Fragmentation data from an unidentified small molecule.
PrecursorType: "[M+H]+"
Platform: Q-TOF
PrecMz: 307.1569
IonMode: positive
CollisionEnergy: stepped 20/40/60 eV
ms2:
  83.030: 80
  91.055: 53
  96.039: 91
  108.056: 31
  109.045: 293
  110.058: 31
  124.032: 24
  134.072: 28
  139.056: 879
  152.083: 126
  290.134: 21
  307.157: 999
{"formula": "C15H19FN4O2", "smiles": "COc1ccc(F)c(CNCC2CCC(c3ncn[nH]3)O2)c1"}
